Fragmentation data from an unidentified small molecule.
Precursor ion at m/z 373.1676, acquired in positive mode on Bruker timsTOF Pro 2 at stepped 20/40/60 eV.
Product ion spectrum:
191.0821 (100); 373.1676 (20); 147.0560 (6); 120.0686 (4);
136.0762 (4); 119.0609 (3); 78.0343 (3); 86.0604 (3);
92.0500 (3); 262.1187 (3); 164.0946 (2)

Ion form [M+H]+; neutral M computed as 373.1676 - 1.0073 = 372.1603.
Accurate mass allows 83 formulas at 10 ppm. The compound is C19H21FN4O3 (+1.5 ppm, 11 rings plus double bonds).
Assign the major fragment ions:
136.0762 C8H10NO+, loss of C11H12FN3O2
120.0686 C7H8N2+, loss of C12H14FN2O3
119.0609 C7H7N2+, loss of C12H15FN2O3
86.0604 C4H8NO+, loss of C15H14FN3O2
78.0343 C5H4N+, loss of C14H18FN3O3
Cleaved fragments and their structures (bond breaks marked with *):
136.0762 *CC(=O)Nc1cccc(*)c1
86.0604 *N1CCOCC1
78.0343 *c1ccc(*)nc1
Identified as CN(CC(=O)Nc1cccc(F)c1)C(=O)c1ccc(N2CCOCC2)nc1 (molecular formula C19H21FN4O3).
